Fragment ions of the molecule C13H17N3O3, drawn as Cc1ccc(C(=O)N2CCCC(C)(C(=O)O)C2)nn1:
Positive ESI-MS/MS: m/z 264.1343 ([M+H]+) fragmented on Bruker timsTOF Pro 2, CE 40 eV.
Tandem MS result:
79.055 Th, 2
81.071 Th, 7
82.066 Th, 27
93.046 Th, 44
95.061 Th, 5
96.082 Th, 26
97.090 Th, 30
121.041 Th, 100
124.077 Th, 5
138.067 Th, 3
139.051 Th, 6
142.087 Th, 2
149.072 Th, 6
150.067 Th, 47
163.087 Th, 5
175.087 Th, 3
189.103 Th, 6
190.099 Th, 7
190.135 Th, 11
218.130 Th, 72
CCS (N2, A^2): 156.8
